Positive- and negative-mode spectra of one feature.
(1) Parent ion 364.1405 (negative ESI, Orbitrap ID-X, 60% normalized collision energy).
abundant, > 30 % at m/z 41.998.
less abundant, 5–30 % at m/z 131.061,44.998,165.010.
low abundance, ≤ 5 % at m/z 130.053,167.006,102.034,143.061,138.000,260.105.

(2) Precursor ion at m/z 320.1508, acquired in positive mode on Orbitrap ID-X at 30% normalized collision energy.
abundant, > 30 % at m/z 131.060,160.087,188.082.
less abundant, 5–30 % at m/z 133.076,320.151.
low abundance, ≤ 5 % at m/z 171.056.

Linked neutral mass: 319.1423 from 364.1405 as [M+HCOO]-, 319.1435 from 320.1508 as [M+H]+
formula: C18H17N5O
fragments: from the [M+HCOO]- precursor, 131.061 C8H7N2-; 130.053 C8H6N2-; 41.998 CNO-
smiles: Cc1nc2ccccc2n1Cc1nc2ccccc2n1CC(N)=O
